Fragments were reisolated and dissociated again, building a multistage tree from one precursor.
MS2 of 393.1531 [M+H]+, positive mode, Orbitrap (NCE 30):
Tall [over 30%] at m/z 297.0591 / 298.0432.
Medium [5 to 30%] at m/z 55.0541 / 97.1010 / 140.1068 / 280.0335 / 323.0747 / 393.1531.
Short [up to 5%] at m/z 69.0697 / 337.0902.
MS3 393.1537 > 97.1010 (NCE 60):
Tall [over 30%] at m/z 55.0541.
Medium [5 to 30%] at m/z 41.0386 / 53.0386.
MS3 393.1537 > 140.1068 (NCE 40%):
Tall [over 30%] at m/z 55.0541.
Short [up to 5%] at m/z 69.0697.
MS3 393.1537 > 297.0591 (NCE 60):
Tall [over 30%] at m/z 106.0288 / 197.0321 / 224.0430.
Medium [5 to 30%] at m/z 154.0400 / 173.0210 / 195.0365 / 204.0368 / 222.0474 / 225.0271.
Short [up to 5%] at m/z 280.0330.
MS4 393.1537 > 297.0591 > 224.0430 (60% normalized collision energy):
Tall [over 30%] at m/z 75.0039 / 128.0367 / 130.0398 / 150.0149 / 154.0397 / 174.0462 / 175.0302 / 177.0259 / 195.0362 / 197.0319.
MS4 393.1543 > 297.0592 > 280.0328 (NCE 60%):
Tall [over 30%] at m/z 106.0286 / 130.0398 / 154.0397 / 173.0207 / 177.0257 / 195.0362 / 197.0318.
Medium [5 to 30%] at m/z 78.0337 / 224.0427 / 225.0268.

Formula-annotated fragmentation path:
C19H20F3N4O2+ -(C12H7F3N4O2)-> C7H13+
C19H20F3N4O2+ -(C11H6F3N3O)-> C8H14NO+
C19H20F3N4O2+ -(C7H12)-> C12H8F3N4O2+ -(C2H3NO2)-> C10H5F3N3+
C19H20F3N4O2+ -(C7H12)-> C12H8F3N4O2+ -(H3N)-> C12H5F3N3O2+
Which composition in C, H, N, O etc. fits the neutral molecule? C19H19F3N4O2. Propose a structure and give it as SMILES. CC1CCCC(C)N1C(=O)c1cc2nc(-c3ccco3)cc(C(F)(F)F)n2n1.
